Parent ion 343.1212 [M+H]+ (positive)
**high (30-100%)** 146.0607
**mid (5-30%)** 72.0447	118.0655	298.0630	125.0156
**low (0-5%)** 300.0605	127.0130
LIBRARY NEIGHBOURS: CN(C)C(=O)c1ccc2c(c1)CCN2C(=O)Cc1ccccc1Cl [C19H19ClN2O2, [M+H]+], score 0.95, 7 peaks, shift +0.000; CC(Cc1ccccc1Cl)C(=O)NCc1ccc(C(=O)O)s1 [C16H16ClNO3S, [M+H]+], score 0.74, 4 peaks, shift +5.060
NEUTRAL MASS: 342.1135
FORMULA: C19H19ClN2O2
NAME: 1-[2-(4-chlorophenyl)acetyl]-N,N-dimethyl-2,3-dihydro-1H-indole-5-carboxamide
SMILES: CN(C)C(=O)c1ccc2c(c1)CCN2C(=O)Cc1ccc(Cl)cc1
INSTRUMENT: Bruker timsTOF Pro 2
COLLISION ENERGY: 40 eV
CCS: 189.8
